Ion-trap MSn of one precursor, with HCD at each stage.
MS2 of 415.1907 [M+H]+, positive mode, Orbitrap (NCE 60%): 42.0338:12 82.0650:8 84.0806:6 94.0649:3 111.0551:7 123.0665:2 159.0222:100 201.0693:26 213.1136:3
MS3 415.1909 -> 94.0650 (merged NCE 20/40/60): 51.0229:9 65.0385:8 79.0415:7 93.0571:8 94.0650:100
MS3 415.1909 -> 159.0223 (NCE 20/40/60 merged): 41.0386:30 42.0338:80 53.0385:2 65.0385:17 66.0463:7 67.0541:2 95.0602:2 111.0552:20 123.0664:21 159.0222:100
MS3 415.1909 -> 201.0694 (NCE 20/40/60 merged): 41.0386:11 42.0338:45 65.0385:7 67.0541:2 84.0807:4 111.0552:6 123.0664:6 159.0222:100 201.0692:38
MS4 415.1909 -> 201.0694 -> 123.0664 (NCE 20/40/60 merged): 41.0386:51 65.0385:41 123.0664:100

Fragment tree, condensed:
C20H27N6O2S+ -(C14H19N5O2S)-> C6H8N+
C20H27N6O2S+ -(C15H20N4)-> C5H7N2O2S+
C20H27N6O2S+ -(C12H14N4)-> C8H13N2O2S+
FORMULA	C20H26N6O2S
SMILES	C1CC2CN(c3ccc(C#N)cn3)CC2N1S(=O)(=O)c1c(C)nn(C(C)C)c1C
